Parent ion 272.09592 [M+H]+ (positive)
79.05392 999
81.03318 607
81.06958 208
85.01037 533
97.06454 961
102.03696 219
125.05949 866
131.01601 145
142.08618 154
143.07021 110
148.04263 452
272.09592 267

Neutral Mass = 271.0878
Candidate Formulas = C10H11F2N5O2 (+2.1 ppm), C14H19Cl2N (-3.0 ppm), C12H17NO4S (+3.0 ppm), C8H16F2N3O3P (-4.0 ppm); 12 CHNOPSFCl formulas within 5 ppm
Formula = C12H17NO4S
Precursor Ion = C12H18NO4S+
Fragments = 125.05949 C7H9O2+; 97.06454 C6H9O+; 85.01037 C4H5S+; 81.03318 C5H5O+; 79.05392 C6H7+
Groups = carboxylic acid; amide; thioether
Smiles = O=C(O)C1CC(NC(=O)C2CC3CCC2O3)CS1
Instrument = Orbitrap ID-X
Collision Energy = 30% (normalized)
